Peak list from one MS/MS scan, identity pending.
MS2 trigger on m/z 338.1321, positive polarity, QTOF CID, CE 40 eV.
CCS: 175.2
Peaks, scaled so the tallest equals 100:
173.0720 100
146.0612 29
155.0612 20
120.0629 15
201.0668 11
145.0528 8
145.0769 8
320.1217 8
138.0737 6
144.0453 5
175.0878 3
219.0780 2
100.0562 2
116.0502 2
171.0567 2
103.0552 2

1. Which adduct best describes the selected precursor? [M+H]+
2. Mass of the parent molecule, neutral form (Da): 337.1238
3. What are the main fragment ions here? 146.0612 C6H9FNO2+, 145.0528 C6H8FNO2+, 120.0629 C5H8F2N+
4. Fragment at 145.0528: C6H8FNO2+
5. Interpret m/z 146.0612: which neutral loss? C10H9FN2O
6. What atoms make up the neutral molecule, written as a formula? C16H17F2N3O3
7. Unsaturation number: 9
8. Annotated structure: Cn1nc(CC(=O)N2CC(F)(F)CC2CO)c2ccccc2c1=O
